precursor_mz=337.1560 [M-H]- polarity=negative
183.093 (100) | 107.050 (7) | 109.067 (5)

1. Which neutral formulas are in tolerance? C20H22N2O3 (+0.7 ppm), C17H26ClF3O (+2.5 ppm), C13H19FN8O2 (+5.3 ppm); 44 CHNOPSFCl formulas within 10 ppm
2. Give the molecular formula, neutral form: C20H22N2O3
3. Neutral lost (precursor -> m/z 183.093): C8H10O3
4. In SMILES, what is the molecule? Cc1ccc(-c2ccncc2)cc1NC(=O)CC1(C(=O)O)CCCC1
5. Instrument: Bruker timsTOF Pro 2
6. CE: 60 eV
7. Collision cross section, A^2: 187.7
